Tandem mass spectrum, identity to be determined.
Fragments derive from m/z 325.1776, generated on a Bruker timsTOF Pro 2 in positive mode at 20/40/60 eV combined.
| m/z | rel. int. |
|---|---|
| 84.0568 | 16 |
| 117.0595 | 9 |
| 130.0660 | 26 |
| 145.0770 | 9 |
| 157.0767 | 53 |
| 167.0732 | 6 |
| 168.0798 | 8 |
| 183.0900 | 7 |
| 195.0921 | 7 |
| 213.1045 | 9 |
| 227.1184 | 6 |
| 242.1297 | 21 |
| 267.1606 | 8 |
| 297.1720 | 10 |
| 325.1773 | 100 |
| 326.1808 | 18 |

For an [M+H]+ ion, the uncharged species has mass 325.1776 - 1.0073 = 324.1703 Da.
Even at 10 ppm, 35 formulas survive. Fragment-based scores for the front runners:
C17H20N6O +1.4 ppm, 84%
C14H21FN6O2 -2.1 ppm, 72%
C9H24N8O3S +3.4 ppm, 71%
Taking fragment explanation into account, C17H20N6O ranks highest (+1.4 ppm; RDBE 11).
Sub-formulas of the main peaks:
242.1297 C14H16N3O+, loss of C3H5N3
213.1045 C13H13N2O+, loss of C4H8N4
195.0921 C13H11N2+, loss of C4H10N4O
168.0798 C12H10N+, loss of C5H11N5O
157.0767 C10H9N2+, loss of C7H12N4O
145.0770 C9H9N2+, loss of C8H12N4O
84.0568 C3H6N3+, loss of C14H15N3O
Parts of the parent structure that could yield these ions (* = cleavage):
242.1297 *CNC1CCOC1c1ccnn1-c1ccccc1
213.1045 *C1CCOC1c1ccnn1-c1ccccc1
157.0767 *C(*)c1ccnn1-c1ccccc1
145.0770 *c1ccnn1-c1ccccc1
What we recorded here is (2S,3S)-N-[(1-methyl-1H-1,2,3-triazol-5-yl)methyl]-2-(1-phenyl-1H-pyrazol-5-yl)oxolan-3-amine, with formula C17H20N6O and SMILES Cn1nncc1CNC1CCOC1c1ccnn1-c1ccccc1.
